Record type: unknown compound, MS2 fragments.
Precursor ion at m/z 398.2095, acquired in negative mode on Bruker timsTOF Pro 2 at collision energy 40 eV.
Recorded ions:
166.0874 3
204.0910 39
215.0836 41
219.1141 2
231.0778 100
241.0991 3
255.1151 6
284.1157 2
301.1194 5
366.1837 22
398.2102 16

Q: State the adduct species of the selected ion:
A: [M-H]-
Q: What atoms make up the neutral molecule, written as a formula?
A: C22H29N3O4
Q: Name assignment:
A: 1-cyclopentyl-N-[2-methoxy-5-(pyrrolidine-1-carbonyl)phenyl]-5-oxopyrrolidine-3-carboxamide
Q: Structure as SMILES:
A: COc1ccc(C(=O)N2CCCC2)cc1NC(=O)C1CC(=O)N(C2CCCC2)C1
